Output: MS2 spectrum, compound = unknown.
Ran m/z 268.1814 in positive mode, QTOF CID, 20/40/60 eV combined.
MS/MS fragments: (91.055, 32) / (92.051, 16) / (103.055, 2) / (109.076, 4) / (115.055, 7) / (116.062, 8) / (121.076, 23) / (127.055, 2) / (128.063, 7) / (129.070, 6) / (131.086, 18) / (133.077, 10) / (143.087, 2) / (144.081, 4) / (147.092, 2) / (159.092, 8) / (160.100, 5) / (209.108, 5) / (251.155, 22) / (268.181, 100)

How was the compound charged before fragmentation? [M+H]+. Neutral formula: C17H21N3. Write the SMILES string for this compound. Cc1ccnc(N2CC(CN)C(c3ccccc3)C2)c1.
